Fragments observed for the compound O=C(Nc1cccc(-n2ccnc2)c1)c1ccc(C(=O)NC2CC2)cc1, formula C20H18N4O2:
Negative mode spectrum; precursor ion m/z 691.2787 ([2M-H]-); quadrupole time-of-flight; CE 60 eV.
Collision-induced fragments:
{160.0772, 10} {184.0516, 11} {345.1367, 100}
